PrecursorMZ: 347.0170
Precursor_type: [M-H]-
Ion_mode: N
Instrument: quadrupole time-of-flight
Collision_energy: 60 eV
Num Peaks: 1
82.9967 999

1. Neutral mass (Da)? 348.0238
2. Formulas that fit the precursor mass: C15H12N2O4S2 (+1.2 ppm), C11H11F2N4O3PS (-4.2 ppm), C20H7ClF2N2 (-6.6 ppm); 139 CHNOPSFCl formulas within 10 ppm
3. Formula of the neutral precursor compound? C15H12N2O4S2
4. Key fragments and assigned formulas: 82.9967 C4H3S-
5. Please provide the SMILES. O=C(Nc1ccccc1NS(=O)(=O)c1cccs1)c1ccoc1
